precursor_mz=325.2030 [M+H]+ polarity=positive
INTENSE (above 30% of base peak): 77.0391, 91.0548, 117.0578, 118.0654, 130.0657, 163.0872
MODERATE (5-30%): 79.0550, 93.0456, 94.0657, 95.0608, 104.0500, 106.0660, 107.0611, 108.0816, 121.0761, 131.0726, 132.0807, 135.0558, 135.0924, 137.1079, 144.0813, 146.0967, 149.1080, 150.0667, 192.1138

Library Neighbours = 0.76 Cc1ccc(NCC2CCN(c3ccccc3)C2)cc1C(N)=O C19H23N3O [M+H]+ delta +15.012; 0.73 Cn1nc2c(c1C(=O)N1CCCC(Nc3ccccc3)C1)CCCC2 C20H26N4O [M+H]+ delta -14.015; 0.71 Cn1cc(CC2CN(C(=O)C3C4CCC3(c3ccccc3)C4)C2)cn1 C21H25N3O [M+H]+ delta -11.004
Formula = C19H24N4O
Fragments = 192.1138 C10H14N3O+; 163.0872 C9H11N2O+; 135.0924 C8H11N2+; 130.0657 C9H8N+; 118.0654 C8H8N+; 117.0578 C8H7N+; 91.0548 C7H7+; 77.0391 C6H5+
Rdbe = 10
Groups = amide, aniline nitrogen, benzene ring, pyrrolidine, pyrazole
Name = 1-(2-methyl-4,5,6,7-tetrahydro-2H-indazole-3-carbonyl)-N-phenylpyrrolidin-3-amine
Smiles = C1C(Nc2ccccc2)CCN1C(=O)c1c2c(nn1C)CCCC2
Instrument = Bruker timsTOF Pro 2
Collision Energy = 60 eV
Ccs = 175.9
